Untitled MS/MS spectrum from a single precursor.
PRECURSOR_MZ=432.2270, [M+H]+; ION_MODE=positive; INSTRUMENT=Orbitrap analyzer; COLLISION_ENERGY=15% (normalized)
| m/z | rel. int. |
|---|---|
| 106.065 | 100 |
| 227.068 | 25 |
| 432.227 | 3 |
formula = C22H25N9O
smiles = CN1CCN(Cc2ccc(NC(=O)c3[nH]ncc3Nc3ncnc4[nH]ccc34)cc2)CC1
